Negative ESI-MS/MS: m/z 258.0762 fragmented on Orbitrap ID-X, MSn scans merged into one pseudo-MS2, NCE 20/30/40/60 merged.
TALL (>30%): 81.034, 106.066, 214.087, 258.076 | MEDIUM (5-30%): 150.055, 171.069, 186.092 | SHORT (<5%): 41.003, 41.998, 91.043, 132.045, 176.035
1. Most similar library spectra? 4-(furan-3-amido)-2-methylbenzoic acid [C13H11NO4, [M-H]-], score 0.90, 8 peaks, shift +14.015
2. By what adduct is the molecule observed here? [M-H]-
3. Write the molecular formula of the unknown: C14H13NO4
4. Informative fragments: 41.998 = cyanate
5. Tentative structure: c1cc(C(=O)O)c(C)cc1NC(=O)c1ccoc1C
